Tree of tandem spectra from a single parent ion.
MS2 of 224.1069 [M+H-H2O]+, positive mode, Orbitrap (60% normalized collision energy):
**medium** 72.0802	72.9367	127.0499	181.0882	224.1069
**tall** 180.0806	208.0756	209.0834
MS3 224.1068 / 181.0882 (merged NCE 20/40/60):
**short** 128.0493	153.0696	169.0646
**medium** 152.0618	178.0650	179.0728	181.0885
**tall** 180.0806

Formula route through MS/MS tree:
C15H14NO+, minus C2H3O gives C13H11N+
FORMULA	C15H15NO2
NAME	mefenamic acid
SMILES	Cc1cccc(Nc2ccccc2C(=O)O)c1C
